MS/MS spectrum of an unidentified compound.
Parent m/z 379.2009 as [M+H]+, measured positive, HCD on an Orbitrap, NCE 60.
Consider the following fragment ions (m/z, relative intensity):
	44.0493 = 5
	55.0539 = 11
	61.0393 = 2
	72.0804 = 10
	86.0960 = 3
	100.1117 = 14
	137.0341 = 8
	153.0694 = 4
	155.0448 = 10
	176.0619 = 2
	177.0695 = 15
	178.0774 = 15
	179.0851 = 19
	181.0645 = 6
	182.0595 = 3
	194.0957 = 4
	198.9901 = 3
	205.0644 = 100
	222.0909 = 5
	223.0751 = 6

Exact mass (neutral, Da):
378.1943
Proposed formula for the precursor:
C23H27N2O3+
Base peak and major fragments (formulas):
205.0644 C15H9O+, 179.0851 C14H11+, 178.0774 C14H10+, 177.0695 C14H9+, 55.0539 C4H7+
Fragment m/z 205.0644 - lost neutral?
C8H18N2O2
What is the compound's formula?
C23H26N2O3
Which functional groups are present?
ester, urea, benzene ring
Structure, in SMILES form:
CC1=C(C(=O)OC2CCCCCC2)C(c2cccc3ccccc23)NC(=O)N1
What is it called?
cycloheptyl 6-methyl-4-(1-naphthyl)-2-oxo-1,2,3,4-tetrahydro-5-pyrimidinecarboxylate
